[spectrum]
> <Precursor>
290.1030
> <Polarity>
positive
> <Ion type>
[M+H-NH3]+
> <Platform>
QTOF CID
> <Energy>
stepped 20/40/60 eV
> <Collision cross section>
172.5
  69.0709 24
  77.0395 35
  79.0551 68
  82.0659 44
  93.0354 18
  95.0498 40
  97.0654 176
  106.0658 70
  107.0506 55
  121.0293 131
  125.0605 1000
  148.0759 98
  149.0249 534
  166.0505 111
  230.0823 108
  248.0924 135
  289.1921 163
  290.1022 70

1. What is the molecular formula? C15H18N2O5
2. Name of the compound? 4-{[4-(carbamoylmethyl)oxan-4-yl]carbamoyl}benzoic acid
3. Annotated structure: c1(C(=O)NC2(CC(N)=O)CCOCC2)ccc(C(=O)O)cc1
